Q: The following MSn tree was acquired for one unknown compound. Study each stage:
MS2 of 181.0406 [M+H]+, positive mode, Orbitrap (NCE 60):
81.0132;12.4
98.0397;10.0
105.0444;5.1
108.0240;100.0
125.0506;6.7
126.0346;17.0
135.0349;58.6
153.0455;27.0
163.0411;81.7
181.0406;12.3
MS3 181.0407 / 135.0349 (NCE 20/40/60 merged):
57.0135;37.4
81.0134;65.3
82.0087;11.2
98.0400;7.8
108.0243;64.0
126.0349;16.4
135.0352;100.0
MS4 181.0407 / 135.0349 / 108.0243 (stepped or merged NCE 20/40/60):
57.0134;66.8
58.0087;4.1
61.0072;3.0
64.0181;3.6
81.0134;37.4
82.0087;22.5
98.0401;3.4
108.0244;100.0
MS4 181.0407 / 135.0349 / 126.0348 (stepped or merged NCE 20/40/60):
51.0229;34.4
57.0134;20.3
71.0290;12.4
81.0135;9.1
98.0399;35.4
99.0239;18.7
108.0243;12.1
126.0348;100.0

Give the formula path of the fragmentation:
C8H6FN2O2+, minus CH2O2 gives C7H4FN2+, minus CHN gives C6H3FN+
- Molecular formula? C8H5FN2O2
- Title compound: 6-fluoro-1H-1,3-benzodiazole-4-carboxylic acid
- Structure, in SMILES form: c1nc2c(C(=O)O)cc(F)cc2[nH]1
